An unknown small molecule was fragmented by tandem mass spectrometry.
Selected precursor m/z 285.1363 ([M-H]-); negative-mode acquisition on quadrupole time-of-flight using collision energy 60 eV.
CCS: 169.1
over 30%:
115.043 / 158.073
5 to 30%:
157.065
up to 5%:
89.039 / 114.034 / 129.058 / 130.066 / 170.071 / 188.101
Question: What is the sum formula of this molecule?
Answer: C15H18N4O2
Question: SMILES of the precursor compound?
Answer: c1ccccc1-c1n[nH]c(CCNC(=O)C2CCCO2)n1
Question: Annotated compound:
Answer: N-[2-(3-phenyl-1H-1,2,4-triazol-5-yl)ethyl]oxolane-2-carboxamide
